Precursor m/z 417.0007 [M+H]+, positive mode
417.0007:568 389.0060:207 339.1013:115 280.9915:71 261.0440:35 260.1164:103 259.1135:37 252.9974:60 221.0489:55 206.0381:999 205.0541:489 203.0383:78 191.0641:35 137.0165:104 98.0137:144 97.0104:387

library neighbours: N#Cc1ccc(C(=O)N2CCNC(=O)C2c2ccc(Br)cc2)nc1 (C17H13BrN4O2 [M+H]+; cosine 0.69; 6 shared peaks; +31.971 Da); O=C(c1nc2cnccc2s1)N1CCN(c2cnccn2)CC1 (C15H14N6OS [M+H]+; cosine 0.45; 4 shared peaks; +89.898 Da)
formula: C17H13BrN4O2S
rdbe: 13
smiles: O=C1NCCN(C(=O)c2nc3cccnc3s2)C1c1cccc(Br)c1
instrument: Orbitrap ID-X
collision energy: 20% (normalized)
